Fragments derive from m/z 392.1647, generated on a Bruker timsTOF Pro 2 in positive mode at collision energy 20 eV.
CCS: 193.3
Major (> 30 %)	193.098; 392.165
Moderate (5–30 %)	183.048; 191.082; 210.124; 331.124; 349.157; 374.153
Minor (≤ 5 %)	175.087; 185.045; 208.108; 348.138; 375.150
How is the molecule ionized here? [M+H]+. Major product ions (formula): 193.098 C10H13N2O2+; 191.082 C10H11N2O2+; 183.048 C9H11O2S+. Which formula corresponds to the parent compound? C19H25N3O4S. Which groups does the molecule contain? amide; sulfone; benzene ring; pyrazole. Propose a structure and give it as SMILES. Cc1ccc(CNC(=O)c2nn(C)c3c2CC(C)OC3C)cc1S(C)(=O)=O.
